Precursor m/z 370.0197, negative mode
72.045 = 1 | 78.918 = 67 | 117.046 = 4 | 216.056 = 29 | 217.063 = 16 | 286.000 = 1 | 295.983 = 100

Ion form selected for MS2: [M-H]-. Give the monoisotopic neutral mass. 371.0269. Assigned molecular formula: C17H14BrN3O2. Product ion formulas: 295.983 C14H7BrN3-, 216.056 C14H6N3-, 117.046 C7H5N2-, 78.918 Br-. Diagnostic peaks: 78.918 = bromide. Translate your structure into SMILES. CCC(=O)Nc1cc(Br)ccc1-c1nc2ccccc2nc1O. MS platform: Bruker timsTOF Pro 2. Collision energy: 60 eV. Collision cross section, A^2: 178.1.
